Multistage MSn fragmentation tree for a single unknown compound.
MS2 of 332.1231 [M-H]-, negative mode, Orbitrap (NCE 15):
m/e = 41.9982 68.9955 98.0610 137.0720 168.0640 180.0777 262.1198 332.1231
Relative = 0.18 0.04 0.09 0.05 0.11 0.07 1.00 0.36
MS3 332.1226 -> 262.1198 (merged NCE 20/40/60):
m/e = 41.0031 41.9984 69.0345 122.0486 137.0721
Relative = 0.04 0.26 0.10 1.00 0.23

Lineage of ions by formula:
C14H17F3N3O3- -(CHF3)-> C13H16N3O3-
What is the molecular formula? C14H18F3N3O3. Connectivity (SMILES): C1CN(C(=O)Nc2cc(C)cnc2OC)CCC1(O)C(F)(F)F.
